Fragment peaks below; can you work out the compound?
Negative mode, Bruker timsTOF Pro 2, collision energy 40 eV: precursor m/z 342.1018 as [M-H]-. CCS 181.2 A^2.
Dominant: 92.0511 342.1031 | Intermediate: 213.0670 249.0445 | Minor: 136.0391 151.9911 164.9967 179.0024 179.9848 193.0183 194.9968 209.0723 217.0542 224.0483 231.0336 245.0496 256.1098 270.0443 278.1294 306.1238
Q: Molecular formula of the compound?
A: C18H18ClN3O2
Q: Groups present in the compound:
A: amide, benzene ring, pyridine, pyrrolidine, aryl chloride
Q: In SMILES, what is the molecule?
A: Cc1cc(C(=O)Nc2cc(Cl)ccc2C(=O)N2CCCC2)ccn1
Q: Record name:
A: N-[5-chloro-2-(pyrrolidine-1-carbonyl)phenyl]-2-methylpyridine-4-carboxamide
